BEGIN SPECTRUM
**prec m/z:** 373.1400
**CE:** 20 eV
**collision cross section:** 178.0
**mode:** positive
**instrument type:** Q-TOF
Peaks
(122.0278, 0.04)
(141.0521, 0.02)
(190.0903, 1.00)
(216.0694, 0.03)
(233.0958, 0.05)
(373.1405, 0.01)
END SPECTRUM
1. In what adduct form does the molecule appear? [M+H]+
2. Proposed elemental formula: C17H22F2N2O3S
3. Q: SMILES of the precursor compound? CC(NC(=O)N1CCC2(CCC2)S(=O)(=O)CC1)c1cccc(F)c1F
